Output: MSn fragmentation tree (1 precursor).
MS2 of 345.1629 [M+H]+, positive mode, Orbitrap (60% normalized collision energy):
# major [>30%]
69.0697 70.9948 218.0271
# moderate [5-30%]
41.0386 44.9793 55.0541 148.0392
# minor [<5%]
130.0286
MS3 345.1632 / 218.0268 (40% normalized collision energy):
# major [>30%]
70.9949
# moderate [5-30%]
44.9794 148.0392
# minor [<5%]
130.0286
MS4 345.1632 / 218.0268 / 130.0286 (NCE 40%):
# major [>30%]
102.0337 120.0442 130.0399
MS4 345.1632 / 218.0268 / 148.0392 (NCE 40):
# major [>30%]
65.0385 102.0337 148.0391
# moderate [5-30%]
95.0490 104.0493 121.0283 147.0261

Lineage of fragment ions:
C19H25N2O2S+, minus C8H17N gives C11H8NO2S+
{"formula": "C19H24N2O2S", "smiles": "CC1(C)CCCCC1NCc1csc(-c2cccc(C(=O)O)c2)n1", "name": "3-(4-{[(2,2-dimethylcyclohexyl)amino]methyl}-1,3-thiazol-2-yl)benzoic acid"}
